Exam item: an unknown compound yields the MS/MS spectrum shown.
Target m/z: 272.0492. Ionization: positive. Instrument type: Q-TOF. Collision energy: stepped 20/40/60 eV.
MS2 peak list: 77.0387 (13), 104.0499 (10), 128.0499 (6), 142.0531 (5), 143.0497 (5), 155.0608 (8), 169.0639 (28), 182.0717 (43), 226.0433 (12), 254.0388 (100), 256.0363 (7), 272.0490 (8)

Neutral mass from [M+H]+: 272.0492 - 1.0073 = 271.0419 Da.
Note: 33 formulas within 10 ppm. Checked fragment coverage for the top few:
C13H9N3O2S +1.4 ppm, 97%
C10H10FN3O3S -2.8 ppm, 73%
C10H7F2N3O4 +5.4 ppm, 79%
Formula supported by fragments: C13H9N3O2S, +1.4 ppm, RDBE 11.
Explaining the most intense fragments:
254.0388 C13H8N3OS+, loss of water (H2O)
226.0433 C12H8N3S+, loss of formic acid (or H2O + CO) (CH2O2)
142.0531 C9H6N2+, loss of C4H4NO2S
128.0499 C9H6N+, loss of C4H4N2O2S
77.0387 C6H5+, loss of C7H5N3O2S; phenyl
Substructures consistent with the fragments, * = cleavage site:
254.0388 *C(=O)c1csc(-c2cnn(-c3ccccc3)c2)n1
226.0433 *c1csc(-c2cnn(-c3ccccc3)c2)n1
142.0531 *c1cnn(-c2ccccc2)c1
77.0387 *c1ccccc1
The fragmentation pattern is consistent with O=C(O)c1csc(-c2cnn(-c3ccccc3)c2)n1, formula C13H9N3O2S.
